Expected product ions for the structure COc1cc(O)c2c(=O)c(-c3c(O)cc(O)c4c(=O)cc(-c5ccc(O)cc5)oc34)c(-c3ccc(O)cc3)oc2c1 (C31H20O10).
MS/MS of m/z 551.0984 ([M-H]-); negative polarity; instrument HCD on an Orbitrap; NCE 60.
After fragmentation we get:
strong (>30%): 93.0342 [C6H5O-] 385.0697 [C23H13O6-]
medium (5-30%): 65.0029 89.0029 91.0186 [C6H3O-] 97.0292 117.0342 121.0292 149.9955 165.0189 223.0391 [C14H7O3-] 265.0492 [C16H9O4-] 267.0284 [C15H7O5-]
weak (<5%): 322.0103 323.9893 442.0325 [C24H10O9-]
